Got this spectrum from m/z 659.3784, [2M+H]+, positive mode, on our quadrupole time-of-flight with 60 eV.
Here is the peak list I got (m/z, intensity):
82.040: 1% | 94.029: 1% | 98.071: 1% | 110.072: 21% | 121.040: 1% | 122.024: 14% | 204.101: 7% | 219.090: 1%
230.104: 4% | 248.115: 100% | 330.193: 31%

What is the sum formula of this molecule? C17H23N5O2
Deduced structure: CCn1cnnc1CNC(=O)c1ccnc(OC2CCCCC2)c1
